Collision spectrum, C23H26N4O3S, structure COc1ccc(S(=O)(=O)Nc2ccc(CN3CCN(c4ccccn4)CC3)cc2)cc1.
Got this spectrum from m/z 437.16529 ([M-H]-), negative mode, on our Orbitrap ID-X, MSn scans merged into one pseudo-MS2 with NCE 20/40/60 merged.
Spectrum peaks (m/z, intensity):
m/z 63.96234, 0.301; 92.02674, 0.199; 93.03458, 0.028; 107.05028, 0.080; 108.02168, 0.048; 155.98859, 0.076; 156.05805, 0.089; 169.06589, 0.036; 171.01194, 0.583; 181.05336, 0.145; 194.06106, 0.036; 195.06891, 0.033; 196.07653, 1.000; 260.03827, 0.028; 275.06183, 0.065; 437.16518, 0.267.
